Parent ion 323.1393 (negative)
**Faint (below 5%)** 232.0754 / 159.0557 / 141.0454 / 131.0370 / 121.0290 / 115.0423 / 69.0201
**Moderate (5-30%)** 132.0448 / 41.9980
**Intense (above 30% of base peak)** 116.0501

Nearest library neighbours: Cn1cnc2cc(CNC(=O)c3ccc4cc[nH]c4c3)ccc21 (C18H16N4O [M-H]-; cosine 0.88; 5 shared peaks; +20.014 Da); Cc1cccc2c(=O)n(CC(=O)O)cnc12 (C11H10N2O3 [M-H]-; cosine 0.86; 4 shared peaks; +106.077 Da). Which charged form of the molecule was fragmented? [M-H]-. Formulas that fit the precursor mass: C19H20N2O3 (-2.5 ppm), C19H23ClF2 (+2.9 ppm), C12H25FN4OS2 (+3.7 ppm), C12H25N2O6P (+4.8 ppm), C12H26ClN4O2P (-5.0 ppm); 22 CHNOPSFCl formulas within 5 ppm. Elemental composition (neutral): C19H20N2O3. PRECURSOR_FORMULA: C19H19N2O3-. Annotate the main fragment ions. 159.0557 C9H7N2O-; 116.0501 C8H6N-; 41.9980 CNO-. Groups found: amide; methoxy; benzene ring; indole. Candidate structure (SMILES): COc1cccc(C(CNC(=O)c2cc3ccccc3[nH]2)OC)c1. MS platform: Orbitrap ID-X. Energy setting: 60% (normalized).
